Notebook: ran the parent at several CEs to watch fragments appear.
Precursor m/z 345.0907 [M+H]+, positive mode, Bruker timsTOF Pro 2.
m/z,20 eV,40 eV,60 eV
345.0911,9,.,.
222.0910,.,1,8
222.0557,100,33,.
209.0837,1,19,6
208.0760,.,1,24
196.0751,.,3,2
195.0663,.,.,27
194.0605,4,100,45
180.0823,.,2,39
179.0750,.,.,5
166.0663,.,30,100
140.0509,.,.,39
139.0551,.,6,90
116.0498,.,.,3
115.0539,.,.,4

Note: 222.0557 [C14H8NO2+] is the top peak at low CE, replaced by 166.0663 [C12H8N+] once the energy is high.
- Assign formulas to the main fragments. 222.0557 C14H8NO2+; 194.0605 C13H8NO+; 180.0823 C13H10N+; 166.0663 C12H8N+
- Give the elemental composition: C17H16N2O4S
- Structure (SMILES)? CS(=O)(=O)CCNC(=O)c1ccc2noc(-c3ccccc3)c2c1
